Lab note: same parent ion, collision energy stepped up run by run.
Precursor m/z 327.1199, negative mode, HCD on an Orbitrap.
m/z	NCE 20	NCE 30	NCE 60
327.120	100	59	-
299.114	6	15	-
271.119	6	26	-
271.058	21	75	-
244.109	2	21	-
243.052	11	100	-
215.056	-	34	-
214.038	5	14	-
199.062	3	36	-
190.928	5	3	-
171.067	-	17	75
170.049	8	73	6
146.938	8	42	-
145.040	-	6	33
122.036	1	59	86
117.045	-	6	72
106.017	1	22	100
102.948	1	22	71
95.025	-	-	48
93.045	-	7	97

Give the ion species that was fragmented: [M-H]-. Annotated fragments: 271.058 C11H7N6O3-; 244.109 C13H14N3O2-; 145.040 C8H5N2O-. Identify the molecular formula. C15H16N6O3. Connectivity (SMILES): CC(C)(C)OC(=O)c1ccc(-n2[nH]cc(-n3ccnn3)c2=O)nc1. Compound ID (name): IOX4.
